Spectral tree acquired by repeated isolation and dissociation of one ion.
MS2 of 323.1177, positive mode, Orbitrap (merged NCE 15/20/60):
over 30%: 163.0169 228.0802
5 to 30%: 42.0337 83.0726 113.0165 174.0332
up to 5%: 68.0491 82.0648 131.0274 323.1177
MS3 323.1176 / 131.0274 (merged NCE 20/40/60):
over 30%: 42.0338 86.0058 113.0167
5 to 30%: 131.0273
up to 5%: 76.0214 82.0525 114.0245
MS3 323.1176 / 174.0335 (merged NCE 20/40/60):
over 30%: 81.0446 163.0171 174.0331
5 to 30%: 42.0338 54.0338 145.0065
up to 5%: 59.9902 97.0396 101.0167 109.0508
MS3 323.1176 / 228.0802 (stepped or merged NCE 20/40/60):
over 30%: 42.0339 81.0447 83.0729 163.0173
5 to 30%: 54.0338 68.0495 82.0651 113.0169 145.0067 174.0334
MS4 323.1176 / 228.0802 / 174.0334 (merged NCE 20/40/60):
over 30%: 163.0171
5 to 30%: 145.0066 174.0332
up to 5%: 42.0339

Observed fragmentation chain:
C14H19N4O3S+, minus C9H11NO gives C5H8N3O2S+
C14H19N4O3S+, minus C5H5NO gives C9H14N3O2S+, minus C4H6 gives C5H8N3O2S+
adduct	[M+H]+
formula	C14H18N4O3S
smiles	N1(S(=O)(=O)c2cn(C)cn2)CCCC(Oc2ccncc2)C1
